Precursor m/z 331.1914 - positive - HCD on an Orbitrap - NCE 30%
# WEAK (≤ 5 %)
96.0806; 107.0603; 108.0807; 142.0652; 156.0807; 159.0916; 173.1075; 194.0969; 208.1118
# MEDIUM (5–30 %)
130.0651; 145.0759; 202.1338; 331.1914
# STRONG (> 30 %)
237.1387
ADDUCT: [M+H]+
CANDIDATE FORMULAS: C11H20F2N10 (+0.2 ppm), C15H29F3O2S (+0.3 ppm), C21H22N4 (-1.0 ppm); 17 CHNOPSFCl formulas within 5 ppm
FORMULA: C21H22N4
PRECURSOR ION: C21H23N4+
SMILES: c1ccc(N2CC3CCN(Cc4ccnc5ccccc45)C3C2)nc1
NAME: 4-{[5-(pyridin-2-yl)-octahydropyrrolo[2,3-c]pyrrol-1-yl]methyl}quinoline
